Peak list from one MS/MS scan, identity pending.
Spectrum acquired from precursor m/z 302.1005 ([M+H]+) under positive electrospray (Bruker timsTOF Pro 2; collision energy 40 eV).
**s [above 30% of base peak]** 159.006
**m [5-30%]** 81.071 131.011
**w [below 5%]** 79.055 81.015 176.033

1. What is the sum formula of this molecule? C14H14F3NO3
2. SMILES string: O=C(NC1CCC(C(=O)O)CC1)c1ccc(F)c(F)c1F
